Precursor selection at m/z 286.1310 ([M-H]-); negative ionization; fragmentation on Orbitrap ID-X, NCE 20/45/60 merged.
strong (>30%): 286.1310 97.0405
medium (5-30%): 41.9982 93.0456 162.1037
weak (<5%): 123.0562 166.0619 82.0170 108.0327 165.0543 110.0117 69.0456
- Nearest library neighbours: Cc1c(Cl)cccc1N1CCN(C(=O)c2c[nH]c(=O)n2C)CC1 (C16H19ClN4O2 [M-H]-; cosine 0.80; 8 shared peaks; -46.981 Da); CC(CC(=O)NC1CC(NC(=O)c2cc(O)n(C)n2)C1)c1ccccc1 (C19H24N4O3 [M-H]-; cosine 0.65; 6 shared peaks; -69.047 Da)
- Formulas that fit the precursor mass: C14H17N5O2 (+0.2 ppm), C11H21ClF3N3 (+2.3 ppm), C9H20F3N5S (-3.0 ppm), C13H21NO6 (+4.8 ppm); 10 CHNOPSFCl formulas within 5 ppm
- What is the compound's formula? C14H17N5O2
- Putative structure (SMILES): N1(C(=O)c2c[nH]c(=O)n2C)CCN(c2ccncc2)CC1
